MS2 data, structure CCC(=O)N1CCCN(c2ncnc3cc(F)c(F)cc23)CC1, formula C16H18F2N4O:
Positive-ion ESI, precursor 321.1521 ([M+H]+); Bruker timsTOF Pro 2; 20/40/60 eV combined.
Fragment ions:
84.081 57 C5H10N+
140.107 70 C8H14NO+
165.027 50 C8H3F2N2+
167.042 56 C8H5F2N2+
181.058 95
182.055 34
194.053 184 C9H6F2N3+
208.069 234 C10H8F2N3+
220.068 58 C11H8F2N3+
222.084 237 C11H10F2N3+
265.126 118 C13H15F2N4+
321.153 999 C16H19F2N4O+
Ion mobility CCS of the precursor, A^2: 167.6
